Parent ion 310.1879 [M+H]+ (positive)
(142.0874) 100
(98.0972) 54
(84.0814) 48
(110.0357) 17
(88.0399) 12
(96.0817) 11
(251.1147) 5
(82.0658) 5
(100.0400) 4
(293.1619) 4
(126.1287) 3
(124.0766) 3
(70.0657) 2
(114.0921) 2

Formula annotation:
C14H23N5O3
SMILES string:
C(N)(=O)c1ncn(C2CCN(C(=O)COC(C)C)CC2)c1N
What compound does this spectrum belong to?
5-amino-1-{1-[2-(propan-2-yloxy)acetyl]piperidin-4-yl}-1H-imidazole-4-carboxamide
Which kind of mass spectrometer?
Bruker timsTOF Pro 2
Energy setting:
40 eV
Collision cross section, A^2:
174.6
